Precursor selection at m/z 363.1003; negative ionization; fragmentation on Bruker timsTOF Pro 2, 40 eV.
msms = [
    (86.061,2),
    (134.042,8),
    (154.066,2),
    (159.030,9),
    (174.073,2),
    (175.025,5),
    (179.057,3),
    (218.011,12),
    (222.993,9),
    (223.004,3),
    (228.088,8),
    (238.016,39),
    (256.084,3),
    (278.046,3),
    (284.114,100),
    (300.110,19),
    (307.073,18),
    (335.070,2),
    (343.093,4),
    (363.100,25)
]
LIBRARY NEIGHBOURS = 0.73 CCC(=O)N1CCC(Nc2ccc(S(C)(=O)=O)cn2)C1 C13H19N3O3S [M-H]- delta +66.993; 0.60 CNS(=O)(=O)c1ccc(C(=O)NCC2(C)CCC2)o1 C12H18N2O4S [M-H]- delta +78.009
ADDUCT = [M-H]-
FORMULA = C15H19F3N2O3S
SMILES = CCC(=O)N1CCC(Nc2ccc(S(C)(=O)=O)cc2C(F)(F)F)C1
